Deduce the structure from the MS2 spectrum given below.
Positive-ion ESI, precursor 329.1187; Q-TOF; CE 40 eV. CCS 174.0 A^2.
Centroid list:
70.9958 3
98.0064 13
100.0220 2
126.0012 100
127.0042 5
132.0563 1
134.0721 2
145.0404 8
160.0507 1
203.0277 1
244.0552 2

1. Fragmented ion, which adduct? [M+H]+
2. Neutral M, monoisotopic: 328.1106
3. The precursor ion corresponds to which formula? C15H17N6OS+
4. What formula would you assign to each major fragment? 126.0012 C5H4NOS+; 98.0064 C4H4NS+
5. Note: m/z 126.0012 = C5H4NOS+
6. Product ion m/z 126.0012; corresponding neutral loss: C10H13N5
7. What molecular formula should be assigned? C15H16N6OS
8. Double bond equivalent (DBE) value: 11
9. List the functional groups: amide, benzene ring, thiazole
10. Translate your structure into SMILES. Cc1ncsc1C(=O)Nc1ccccc1-c1nnnn1C(C)C
